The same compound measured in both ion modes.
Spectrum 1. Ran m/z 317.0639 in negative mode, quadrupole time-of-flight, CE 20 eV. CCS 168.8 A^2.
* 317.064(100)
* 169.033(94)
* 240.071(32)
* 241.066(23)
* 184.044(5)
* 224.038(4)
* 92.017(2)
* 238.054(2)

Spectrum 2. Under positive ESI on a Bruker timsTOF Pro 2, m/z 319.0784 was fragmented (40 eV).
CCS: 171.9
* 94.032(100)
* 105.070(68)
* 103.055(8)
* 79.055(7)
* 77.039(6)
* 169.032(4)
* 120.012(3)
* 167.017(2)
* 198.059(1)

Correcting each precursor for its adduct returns 318.0712 from 317.0639 as [M-H]-, 318.0711 from 319.0784 as [M+H]+.
1. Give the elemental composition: C12H18N2O4S2
2. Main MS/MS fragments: from the [M-H]- precursor, 224.038 C10H10NO3S-; 184.044 C8H10NO2S-; 169.033 C8H9O2S-
3. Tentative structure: CCc1ccccc1S(=O)(=O)NCC(=O)N=S(C)(C)=O
